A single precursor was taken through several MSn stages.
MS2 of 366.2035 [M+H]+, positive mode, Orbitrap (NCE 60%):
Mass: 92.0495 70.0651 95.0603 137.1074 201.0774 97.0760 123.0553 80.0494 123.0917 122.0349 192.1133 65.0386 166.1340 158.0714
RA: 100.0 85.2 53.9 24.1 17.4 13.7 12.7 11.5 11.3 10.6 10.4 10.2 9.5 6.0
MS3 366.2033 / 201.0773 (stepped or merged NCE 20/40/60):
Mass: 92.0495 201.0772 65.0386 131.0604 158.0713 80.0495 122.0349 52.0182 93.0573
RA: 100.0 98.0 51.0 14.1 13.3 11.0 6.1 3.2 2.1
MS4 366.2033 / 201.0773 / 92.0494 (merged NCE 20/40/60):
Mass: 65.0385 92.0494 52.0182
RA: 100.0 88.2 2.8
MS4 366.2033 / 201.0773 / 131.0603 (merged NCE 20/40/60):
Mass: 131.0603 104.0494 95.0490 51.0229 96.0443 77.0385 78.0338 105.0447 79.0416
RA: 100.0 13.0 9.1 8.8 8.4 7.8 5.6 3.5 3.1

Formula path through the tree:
C19H24N7O+, minus C9H15N3 gives C10H9N4O+, minus C4H3N3O gives C6H6N+
C19H24N7O+, minus C9H15N3 gives C10H9N4O+, minus C2H2N2O gives C8H7N2+
Question: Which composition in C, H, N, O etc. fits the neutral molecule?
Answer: C19H23N7O
Question: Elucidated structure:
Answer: Cn1nccc1C1CCCN(C(=O)Nc2ccn(Cc3ccncc3)n2)C1
